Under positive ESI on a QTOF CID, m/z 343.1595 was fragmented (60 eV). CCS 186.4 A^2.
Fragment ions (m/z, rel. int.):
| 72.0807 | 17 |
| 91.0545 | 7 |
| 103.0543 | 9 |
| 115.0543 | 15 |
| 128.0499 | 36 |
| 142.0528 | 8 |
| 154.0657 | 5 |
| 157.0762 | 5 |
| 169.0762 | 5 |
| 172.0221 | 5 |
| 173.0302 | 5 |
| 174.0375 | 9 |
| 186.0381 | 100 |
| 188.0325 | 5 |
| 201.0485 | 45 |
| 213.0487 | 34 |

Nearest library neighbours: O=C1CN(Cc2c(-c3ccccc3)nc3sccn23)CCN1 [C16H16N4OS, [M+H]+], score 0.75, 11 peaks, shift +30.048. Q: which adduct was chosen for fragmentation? [M+H]+. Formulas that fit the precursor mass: C13H17F3N8 (-1.8 ppm), C18H22N4OS (+2.3 ppm), C11H19FN10S (+6.8 ppm); 54 CHNOPSFCl formulas within 10 ppm. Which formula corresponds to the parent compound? C18H22N4OS. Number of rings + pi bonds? 10. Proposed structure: C(C)(C)NC(=O)CN(C)Cc1c(-c2ccccc2)nc2sccn12.
